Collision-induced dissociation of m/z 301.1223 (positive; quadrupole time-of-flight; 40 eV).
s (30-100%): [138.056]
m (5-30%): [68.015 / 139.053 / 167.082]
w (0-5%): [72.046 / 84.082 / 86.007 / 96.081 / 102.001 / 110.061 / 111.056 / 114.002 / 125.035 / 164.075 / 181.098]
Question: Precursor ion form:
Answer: [M+H]+
Question: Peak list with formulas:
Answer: 181.098 C9H13N2O2+, 167.082 C8H11N2O2+, 138.056 C7H8NO2+, 125.035 C5H5N2O2+, 110.061 C6H8NO+, 84.082 C5H10N+, 68.015 C3H2NO+
Question: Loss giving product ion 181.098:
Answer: C4H8O2S
Question: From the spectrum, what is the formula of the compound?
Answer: C13H20N2O4S
Question: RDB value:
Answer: 5
Question: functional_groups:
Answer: amide
Question: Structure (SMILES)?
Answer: CC(C)c1cc(C(=O)N2CCS(=O)(=O)C(C)C2C)on1
